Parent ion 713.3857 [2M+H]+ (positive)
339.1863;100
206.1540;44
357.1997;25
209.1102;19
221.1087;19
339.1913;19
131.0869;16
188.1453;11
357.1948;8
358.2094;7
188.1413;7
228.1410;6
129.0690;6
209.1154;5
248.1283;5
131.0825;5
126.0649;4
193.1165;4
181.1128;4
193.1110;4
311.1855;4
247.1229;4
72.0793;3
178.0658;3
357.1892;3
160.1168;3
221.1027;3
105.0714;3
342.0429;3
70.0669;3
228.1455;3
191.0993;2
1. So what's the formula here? C21H25FN2O2
2. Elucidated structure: CN(CC(O)CCc1ccccc1)C1CCN(c2ccccc2F)C1=O
3. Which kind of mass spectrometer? Bruker timsTOF Pro 2
4. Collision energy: 60 eV
5. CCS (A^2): 258.6
